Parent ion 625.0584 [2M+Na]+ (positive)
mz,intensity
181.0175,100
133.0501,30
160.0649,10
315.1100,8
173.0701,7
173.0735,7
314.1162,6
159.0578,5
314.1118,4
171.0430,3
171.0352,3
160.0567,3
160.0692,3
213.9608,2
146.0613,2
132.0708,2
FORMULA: C13H13ClFNO2S
PRECURSOR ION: C26H26Cl2F2N2NaO4S2+
SMILES: Cc1nc(CS(=O)Cc2ccc(F)cc2Cl)oc1C
INSTRUMENT: Bruker timsTOF Pro 2
COLLISION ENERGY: 60 eV
CCS: 232.7
